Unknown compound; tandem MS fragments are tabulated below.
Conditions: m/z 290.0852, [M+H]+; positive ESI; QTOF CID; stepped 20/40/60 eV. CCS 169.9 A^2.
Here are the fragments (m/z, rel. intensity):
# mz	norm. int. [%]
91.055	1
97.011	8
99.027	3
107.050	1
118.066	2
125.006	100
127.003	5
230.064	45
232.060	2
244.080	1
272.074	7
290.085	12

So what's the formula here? C15H15NO3S
Which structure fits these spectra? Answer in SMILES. c1(C(=O)Nc2ccc(CCC(=O)O)cc2)ccc(C)s1
Putative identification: 3-[4-(5-methylthiophene-2-amido)phenyl]propanoic acid
